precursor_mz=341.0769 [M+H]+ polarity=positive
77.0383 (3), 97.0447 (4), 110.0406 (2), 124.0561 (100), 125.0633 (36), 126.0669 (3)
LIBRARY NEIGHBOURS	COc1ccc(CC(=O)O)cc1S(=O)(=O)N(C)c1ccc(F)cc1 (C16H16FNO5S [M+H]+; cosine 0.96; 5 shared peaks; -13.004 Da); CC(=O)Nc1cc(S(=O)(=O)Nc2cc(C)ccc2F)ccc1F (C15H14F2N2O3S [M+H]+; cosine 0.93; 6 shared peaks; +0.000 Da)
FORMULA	C15H14F2N2O3S
FRAGMENTS	124.0561 C7H7FN+; 97.0447 C6H6F+; 77.0383 C6H5+
GROUPS	amide, aniline nitrogen, sulfonamide, benzene ring, aryl fluoride
SMILES	c1(S(=O)(=O)Nc2ccc(C)c(F)c2)ccc(F)c(NC(C)=O)c1
INSTRUMENT	Bruker timsTOF Pro 2
COLLISION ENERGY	60 eV
CCS	180.3
